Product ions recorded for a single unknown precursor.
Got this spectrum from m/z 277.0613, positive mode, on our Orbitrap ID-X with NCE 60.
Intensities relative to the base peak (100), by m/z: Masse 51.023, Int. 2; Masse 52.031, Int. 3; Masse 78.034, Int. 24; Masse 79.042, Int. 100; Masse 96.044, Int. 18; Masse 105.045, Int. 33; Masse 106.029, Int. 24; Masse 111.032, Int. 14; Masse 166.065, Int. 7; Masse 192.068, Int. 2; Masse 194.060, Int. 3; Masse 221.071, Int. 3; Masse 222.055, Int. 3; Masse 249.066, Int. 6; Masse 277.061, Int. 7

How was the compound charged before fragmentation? [M+H]+. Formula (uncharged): C16H8N2O3. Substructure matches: ketone, benzene ring, pyridine. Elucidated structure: O=C1c2ccccc2C(=O)c2oc(-c3cccnc3)nc21. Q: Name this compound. SJB3-019A.
